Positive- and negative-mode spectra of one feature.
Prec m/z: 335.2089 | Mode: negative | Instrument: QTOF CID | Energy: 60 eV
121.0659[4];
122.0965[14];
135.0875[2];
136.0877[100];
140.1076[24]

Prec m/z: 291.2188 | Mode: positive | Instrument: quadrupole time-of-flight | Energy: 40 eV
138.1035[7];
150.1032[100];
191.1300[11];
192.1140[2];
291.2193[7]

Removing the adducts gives 290.2107 from 335.2089 as [M+HCOO]-, 290.2115 from 291.2188 as [M+H]+.
{"formula": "C16H26N4O", "fragments": "from the [M+HCOO]- precursor, 140.1076 C8H14NO-; 136.0877 C7H10N3-; 122.0965 C8H12N-; 121.0659 C8H9O-", "smiles": "CCc1cc(NCCC(=O)NC2CCCCC2)nc(C)n1"}
